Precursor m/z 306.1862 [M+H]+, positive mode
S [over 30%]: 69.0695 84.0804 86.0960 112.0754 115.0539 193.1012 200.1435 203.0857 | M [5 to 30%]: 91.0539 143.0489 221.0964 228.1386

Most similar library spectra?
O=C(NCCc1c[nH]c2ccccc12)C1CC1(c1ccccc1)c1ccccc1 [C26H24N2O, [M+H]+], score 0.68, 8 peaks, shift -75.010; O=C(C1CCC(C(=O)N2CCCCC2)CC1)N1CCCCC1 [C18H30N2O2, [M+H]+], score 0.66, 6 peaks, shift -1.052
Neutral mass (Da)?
305.1780
Formula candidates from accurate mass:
C8H22F3N7O2 (+0.7 ppm), C21H23NO (+3.1 ppm), C13H24F5NO (+3.7 ppm), C11H21F2N7O (+4.5 ppm); 8 CHNOPSFCl formulas within 5 ppm
Neutral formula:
C21H23NO
What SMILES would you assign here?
O=C(C1CC1(c1ccccc1)c1ccccc1)N1CCCCC1
Instrument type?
Orbitrap ID-X
Which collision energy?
45% (normalized)
